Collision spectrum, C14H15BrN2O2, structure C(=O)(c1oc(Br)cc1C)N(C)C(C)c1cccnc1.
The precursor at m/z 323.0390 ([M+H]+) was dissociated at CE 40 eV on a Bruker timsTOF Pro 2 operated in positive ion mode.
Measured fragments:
1) 199.971; 52 [C7H7BrNO+]
2) 186.939; 52 [C6H4BrO2+]
3) 130.950; 13 [C4H4Br+]
4) 130.066; 15
5) 121.076; 16 [C7H9N2+]
6) 108.081; 57 [C7H10N+]
7) 106.066; 100 [C7H8N+]
8) 93.058; 12 [C6H7N+]
9) 80.050; 32 [C5H6N+]
